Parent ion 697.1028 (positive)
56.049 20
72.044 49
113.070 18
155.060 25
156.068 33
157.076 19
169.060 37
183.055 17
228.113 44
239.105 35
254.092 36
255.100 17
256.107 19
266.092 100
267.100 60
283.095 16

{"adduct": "[M+H]+", "formula": "C30H28N6O6S4", "fragments": "266.092 C15H12N3O2+; 169.060 C7H9N2O3+; 72.044 C3H6NO+", "class": "Indoles and derivatives", "groups": "lactam; alcohol; aniline nitrogen; benzene ring; piperazine; pyrrolidine", "name": "Chaetocin", "smiles": "CN1C(=O)C23CC4(C56CC78SSC(CO)(C(=O)N7C5Nc5ccccc56)N(C)C8=O)c5ccccc5NC4N2C(=O)C1(CO)SS3", "main_genus": "Chaetomium", "instrument": "Orbitrap ID-X", "collision_energy": "60% (normalized)"}
